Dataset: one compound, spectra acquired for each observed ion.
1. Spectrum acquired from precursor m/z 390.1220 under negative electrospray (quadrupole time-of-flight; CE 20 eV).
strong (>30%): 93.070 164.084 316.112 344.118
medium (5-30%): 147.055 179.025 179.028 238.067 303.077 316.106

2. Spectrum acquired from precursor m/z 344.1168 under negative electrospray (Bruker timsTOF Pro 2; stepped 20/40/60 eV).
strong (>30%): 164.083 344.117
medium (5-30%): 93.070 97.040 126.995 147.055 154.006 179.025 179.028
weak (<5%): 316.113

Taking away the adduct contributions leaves 345.1238 from 390.1220 as [M+HCOO]-, 345.1241 from 344.1168 as [M-H]-.
formula: C18H20ClN3O2
fragments: from the [M+HCOO]- precursor, 344.118 C18H19ClN3O2-; 316.112 C18H19ClNO2-; 164.084 C8H10N3O-; 147.055 C8H7N2O-; 93.070 C7H9-
smiles: C1(NC(=O)CCC2(CCC#C)N=N2)CCCOc2c(Cl)cccc21
